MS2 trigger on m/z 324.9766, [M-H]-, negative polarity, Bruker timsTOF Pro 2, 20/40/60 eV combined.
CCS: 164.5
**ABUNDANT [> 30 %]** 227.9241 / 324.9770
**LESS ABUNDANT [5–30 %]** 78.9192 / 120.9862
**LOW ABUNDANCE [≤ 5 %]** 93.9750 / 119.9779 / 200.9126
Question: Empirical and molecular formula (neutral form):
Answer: C11H11BrN4OS
Question: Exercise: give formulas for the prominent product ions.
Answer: 227.9241 C6H3BrN3S-, 78.9192 Br-
Question: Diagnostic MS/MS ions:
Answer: 78.9192 = bromide
Question: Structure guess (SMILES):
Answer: CN1CC(Nc2ncnc3cc(Br)sc23)CC1=O
